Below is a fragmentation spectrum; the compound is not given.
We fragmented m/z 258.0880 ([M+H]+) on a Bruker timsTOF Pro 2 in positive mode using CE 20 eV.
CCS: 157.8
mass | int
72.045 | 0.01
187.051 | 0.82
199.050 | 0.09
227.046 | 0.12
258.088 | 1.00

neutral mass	257.0800
formula	C13H11N3O3
groups	amide, benzene ring, furan, pyrimidine
smiles	CNC(=O)Cn1cnc2c(oc3ccccc32)c1=O
